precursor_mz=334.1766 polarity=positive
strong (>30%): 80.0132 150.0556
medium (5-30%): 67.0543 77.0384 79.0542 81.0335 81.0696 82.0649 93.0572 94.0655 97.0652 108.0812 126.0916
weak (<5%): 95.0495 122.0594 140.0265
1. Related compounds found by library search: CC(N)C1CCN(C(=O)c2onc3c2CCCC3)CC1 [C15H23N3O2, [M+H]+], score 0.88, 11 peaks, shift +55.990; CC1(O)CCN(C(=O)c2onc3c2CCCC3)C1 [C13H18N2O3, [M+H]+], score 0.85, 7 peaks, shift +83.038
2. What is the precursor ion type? [M+H]+
3. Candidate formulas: C17H23N3O4 (+1.4 ppm), C17H26ClF2NO (+6.7 ppm), C17H23F4NO (-6.8 ppm); 31 CHNOPSFCl formulas within 10 ppm
4. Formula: C17H23N3O4
5. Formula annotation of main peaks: 150.0556 C8H8NO2+; 94.0655 C6H8N+; 80.0132 C4H2NO+
6. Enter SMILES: CNC(=O)C12CCOCC1CN(C(=O)c1onc3c1CCCC3)C2
7. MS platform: Bruker timsTOF Pro 2
8. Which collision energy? 60 eV
9. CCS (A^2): 178.5
